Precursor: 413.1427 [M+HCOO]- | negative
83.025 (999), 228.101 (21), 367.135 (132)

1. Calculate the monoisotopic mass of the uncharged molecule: 368.1460
2. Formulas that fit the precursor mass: C17H19F3N4O2 (-4.1 ppm), C10H19F3N10S (-6.0 ppm), C20H23F3OS (+6.3 ppm), C13H29N4O2PS2 (-6.7 ppm), C18H24O8 (-7.1 ppm); 91 CHNOPSFCl formulas within 10 ppm
3. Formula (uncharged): C17H19F3N4O2
4. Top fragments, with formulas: 83.025 C3H3N2O-
5. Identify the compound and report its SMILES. Cc1nonc1CNC(=O)N1CCC(C)(c2ccc(C(F)(F)F)cc2)C1
6. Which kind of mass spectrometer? Bruker timsTOF Pro 2
7. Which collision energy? 40 eV
8. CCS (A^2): 193.3
